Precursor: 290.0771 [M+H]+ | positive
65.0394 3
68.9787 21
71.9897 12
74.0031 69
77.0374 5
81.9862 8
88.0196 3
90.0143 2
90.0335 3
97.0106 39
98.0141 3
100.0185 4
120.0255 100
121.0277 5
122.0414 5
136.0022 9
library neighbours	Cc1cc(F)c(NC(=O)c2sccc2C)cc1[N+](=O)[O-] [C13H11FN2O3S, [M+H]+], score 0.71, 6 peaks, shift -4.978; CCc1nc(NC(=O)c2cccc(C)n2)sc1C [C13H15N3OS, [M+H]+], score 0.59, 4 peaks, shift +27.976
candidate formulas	C11H13F2N3O2S (+0.6 ppm), C19H9F2N (-1.7 ppm), C14H7N7O (-4.8 ppm), C7H20N3O3PS2 (+5.0 ppm), C9H18F2NO3PS (-5.1 ppm); 43 CHNOPSFCl formulas within 10 ppm
formula	C11H13F2N3O2S
precursor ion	C11H14F2N3O2S+
fragments	122.0414 C4H6F2NO+; 120.0255 C4H4F2NO+
smiles	O=C(c1snnc1C1CC1)N1CCOCC(F)(F)C1
instrument	Bruker timsTOF Pro 2
collision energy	60 eV
ccs	156.9
